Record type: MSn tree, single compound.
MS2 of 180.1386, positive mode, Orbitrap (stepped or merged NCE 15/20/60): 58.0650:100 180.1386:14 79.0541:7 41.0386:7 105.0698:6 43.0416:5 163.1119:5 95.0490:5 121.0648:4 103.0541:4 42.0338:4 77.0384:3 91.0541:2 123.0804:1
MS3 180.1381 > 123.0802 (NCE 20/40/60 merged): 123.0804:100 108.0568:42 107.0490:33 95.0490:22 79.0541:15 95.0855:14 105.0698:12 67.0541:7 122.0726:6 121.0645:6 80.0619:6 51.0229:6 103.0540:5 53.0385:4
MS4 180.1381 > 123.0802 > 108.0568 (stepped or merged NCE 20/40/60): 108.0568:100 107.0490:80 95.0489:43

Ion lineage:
C11H18NO+ -(C3H7N)-> C8H11O+ -(CH3)-> C7H8O+
1. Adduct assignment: [M+H]+
2. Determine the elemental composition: C11H17NO
3. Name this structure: Mexiletine
4. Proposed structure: Cc1cccc(C)c1OCC(C)N
